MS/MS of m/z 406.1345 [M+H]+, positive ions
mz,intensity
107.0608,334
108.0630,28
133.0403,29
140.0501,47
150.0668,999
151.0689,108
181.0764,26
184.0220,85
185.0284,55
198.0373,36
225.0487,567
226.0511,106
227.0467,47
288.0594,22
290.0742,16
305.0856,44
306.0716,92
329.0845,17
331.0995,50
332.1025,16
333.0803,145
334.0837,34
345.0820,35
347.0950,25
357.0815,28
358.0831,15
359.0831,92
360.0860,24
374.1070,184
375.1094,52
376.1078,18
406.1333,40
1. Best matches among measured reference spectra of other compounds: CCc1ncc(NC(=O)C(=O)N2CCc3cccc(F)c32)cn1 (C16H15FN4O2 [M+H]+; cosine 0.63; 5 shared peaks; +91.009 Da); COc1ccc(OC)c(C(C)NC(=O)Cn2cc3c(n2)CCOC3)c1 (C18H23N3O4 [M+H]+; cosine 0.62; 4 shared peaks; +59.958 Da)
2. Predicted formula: C21H19N5O2S
3. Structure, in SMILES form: COCc1nc(N2Cc3nc(C)nc(O)c3C2)c2c(-c3ccccc3)csc2n1
4. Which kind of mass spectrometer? Bruker timsTOF Pro 2
5. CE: 40 eV
6. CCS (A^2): 198.8
